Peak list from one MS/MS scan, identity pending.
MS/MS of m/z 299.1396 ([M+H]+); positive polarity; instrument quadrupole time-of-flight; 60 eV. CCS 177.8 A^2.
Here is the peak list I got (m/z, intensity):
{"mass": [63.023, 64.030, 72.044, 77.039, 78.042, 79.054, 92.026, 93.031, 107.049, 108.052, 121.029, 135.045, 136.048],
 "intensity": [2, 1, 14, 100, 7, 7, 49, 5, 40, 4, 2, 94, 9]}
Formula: C17H18N2O3
Smiles: c1cc(C(=O)Nc2ccc(C(=O)N(C)C)cc2)ccc1OC
Name: N-[4-(dimethylcarbamoyl)phenyl]-4-methoxybenzamide
